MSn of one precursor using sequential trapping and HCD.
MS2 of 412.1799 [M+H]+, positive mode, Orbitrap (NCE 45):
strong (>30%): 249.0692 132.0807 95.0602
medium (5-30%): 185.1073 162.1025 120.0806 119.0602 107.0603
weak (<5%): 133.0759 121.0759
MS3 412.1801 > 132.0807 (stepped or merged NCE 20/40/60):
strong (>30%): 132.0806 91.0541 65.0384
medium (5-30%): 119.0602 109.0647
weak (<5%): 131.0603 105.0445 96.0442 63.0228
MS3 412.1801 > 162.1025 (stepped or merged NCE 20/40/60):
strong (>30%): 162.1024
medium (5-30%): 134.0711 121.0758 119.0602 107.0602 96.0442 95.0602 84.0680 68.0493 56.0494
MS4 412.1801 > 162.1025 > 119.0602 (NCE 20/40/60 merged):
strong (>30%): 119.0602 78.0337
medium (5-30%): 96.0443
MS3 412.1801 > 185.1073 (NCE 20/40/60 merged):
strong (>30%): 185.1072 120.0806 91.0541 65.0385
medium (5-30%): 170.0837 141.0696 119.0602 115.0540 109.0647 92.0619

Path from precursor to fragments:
C21H26N5O2S+ -(C12H16N4O2S)-> C9H10N+
C21H26N5O2S+ -(C12H14N2O2S)-> C9H12N3+ -(C2H5N)-> C7H7N2+
C21H26N5O2S+ -(C9H13N3O2S)-> C12H13N2+
{"formula": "C21H25N5O2S", "smiles": "c1ccnc(N2CCN(S(=O)(=O)c3c(C)nn(-c4ccc(C)cc4)c3C)CC2)c1", "name": "1-{[3,5-DIMETHYL-1-(4-METHYLPHENYL)-1H-PYRAZOL-4-YL]SULFONYL}-4-(PYRIDIN-2-YL)PIPERAZINE"}
